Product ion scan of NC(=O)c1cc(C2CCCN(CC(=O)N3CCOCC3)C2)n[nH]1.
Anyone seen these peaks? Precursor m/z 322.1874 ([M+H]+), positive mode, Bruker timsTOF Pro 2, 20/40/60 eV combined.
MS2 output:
pic 322.1880 / 748, pic 305.1615 / 200, pic 207.1250 / 310, pic 190.0988 / 1000, pic 147.0564 / 69, pic 135.0930 / 62, pic 134.0970 / 39, pic 91.0548 / 38
Ion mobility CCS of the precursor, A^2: 183.0
